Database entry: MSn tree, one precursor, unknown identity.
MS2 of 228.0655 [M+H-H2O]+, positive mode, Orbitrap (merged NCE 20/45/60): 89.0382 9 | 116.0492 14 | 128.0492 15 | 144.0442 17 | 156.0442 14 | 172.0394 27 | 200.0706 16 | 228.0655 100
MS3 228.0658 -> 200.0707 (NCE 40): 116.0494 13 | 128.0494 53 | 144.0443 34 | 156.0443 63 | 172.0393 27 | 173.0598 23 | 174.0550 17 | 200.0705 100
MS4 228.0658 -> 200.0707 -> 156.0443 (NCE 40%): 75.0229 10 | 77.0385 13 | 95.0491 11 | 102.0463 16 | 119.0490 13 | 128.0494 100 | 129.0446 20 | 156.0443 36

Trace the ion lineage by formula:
C13H10NO3+ -(CO)-> C12H10NO2+ -(C2H4O)-> C10H6NO+
Formula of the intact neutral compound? C13H11NO4. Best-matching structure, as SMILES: O=C(O)c1c[nH]cc1-c1ccc2c(c1)OCCO2.
